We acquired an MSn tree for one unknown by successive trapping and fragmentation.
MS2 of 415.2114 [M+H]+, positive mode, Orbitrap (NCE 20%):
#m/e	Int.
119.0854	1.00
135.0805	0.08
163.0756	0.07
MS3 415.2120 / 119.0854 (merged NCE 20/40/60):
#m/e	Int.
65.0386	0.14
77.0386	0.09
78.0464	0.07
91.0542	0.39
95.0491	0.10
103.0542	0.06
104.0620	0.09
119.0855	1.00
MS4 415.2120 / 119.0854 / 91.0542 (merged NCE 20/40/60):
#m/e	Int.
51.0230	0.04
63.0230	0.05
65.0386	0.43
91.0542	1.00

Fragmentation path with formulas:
C24H31O6+, minus C15H20O6 gives C9H11+, minus C2H4 gives C7H7+
1. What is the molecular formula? C24H30O6
2. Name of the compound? Eplerenone
3. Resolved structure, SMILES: COC(=O)C1CC2=CC(=O)CCC2(C)C23OC2CC2(C)C(CCC24CCC(=O)O4)C13
